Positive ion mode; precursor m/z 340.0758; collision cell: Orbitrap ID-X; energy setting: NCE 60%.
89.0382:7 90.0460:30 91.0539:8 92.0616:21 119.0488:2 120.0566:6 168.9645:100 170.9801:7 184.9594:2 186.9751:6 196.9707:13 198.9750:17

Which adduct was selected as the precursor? [M+H]+
Which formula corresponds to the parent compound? C13H18BrN5O
Which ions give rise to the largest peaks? 198.9750 C8H8BrO+, 168.9645 C7H6Br+, 92.0616 C7H8+, 91.0539 C7H7+, 90.0460 C7H6+
Diagnostic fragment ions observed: 91.0539 = benzyl/tropylium
Which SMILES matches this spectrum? CCCCn1nnc(NCc2cc(Br)ccc2OC)n1
